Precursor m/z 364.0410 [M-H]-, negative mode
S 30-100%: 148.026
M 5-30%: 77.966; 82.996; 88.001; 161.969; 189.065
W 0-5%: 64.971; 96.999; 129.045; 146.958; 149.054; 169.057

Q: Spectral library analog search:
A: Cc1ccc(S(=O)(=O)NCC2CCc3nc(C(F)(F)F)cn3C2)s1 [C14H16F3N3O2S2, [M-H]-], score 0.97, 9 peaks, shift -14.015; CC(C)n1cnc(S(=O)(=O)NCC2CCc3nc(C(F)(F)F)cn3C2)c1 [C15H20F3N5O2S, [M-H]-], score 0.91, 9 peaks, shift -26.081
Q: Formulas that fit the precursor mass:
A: C9H11F4N3O8 (+0.1 ppm), C13H14F3N3O2S2 (+0.9 ppm), C20H13Cl2N3 (-1.0 ppm), C17H14Cl2FN3O (-4.2 ppm); 136 CHNOPSFCl formulas within 10 ppm
Q: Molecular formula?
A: C13H14F3N3O2S2
Q: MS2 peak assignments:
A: 189.065 C8H8F3N2-; 161.969 C4H4NO2S2-; 148.026 C5H10NS2-; 82.996 C4H3S-; 77.966 NO2S-
Q: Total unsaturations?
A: 7
Q: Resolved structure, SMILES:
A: O=S(=O)(NCC1CCc2nc(C(F)(F)F)cn2C1)c1cccs1
Q: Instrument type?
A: Bruker timsTOF Pro 2
Q: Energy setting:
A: 60 eV
Q: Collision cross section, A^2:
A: 179.4
